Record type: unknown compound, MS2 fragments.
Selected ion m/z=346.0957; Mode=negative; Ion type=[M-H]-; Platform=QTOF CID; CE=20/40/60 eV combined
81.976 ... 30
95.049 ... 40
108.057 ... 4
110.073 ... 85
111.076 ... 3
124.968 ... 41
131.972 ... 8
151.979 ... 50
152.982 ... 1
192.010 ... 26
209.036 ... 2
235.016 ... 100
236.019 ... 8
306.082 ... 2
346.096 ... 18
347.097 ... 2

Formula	C13H16F3N5OS
Smiles	FC(F)(F)c1csc(C(CC)NC(=O)Nc2cc(C)nn2C)n1
Name	3-(1,3-dimethyl-1H-pyrazol-5-yl)-1-{1-[4-(trifluoromethyl)-1,3-thiazol-2-yl]propyl}urea
